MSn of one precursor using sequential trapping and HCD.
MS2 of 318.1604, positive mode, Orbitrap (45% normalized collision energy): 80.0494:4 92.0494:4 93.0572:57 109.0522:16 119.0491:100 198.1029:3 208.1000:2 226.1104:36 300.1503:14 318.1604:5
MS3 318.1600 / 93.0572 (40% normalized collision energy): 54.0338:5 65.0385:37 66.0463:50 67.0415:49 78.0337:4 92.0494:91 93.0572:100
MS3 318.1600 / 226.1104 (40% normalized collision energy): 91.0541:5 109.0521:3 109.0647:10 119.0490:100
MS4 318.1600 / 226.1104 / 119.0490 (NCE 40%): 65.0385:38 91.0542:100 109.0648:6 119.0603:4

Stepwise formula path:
C20H20N3O+, minus C14H13N2O gives C6H7N+
C20H20N3O+, minus C6H6N gives C14H14N2O+, minus C6H7N2 gives C8H7O+
How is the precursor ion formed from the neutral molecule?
[M+H]+
Proposed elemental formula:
C20H19N3O
Deduced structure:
c1(CNc2ccc(NC(=O)c3cccc(C)c3)cc2)cccnc1
Compound:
3-Methyl-N-(4-((pyridin-3-ylmethyl)amino)phenyl)benzamide
